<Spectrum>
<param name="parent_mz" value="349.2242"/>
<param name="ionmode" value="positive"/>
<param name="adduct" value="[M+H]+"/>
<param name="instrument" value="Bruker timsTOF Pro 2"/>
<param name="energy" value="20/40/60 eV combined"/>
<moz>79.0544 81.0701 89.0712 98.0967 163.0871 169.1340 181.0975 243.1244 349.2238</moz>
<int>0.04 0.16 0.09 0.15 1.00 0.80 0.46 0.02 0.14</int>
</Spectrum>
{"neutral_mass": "348.2161", "formula": "C18H28N4O3", "smiles": "CCNC(=O)NC1CCC(OC(=O)c2nc(C)n3c2CCCC3)CC1", "name": "4-[(ethylcarbamoyl)amino]cyclohexyl 3-methyl-5H,6H,7H,8H-imidazo[1,5-a]pyridine-1-carboxylate"}
